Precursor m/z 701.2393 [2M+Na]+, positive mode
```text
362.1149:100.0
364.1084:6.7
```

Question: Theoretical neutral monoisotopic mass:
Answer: 339.1253
Question: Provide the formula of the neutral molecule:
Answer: C15H21N3O4S
Question: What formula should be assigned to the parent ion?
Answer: C30H42N6NaO8S2+
Question: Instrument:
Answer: Bruker timsTOF Pro 2
Question: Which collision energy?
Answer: 20 eV
Question: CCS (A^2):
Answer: 247.2
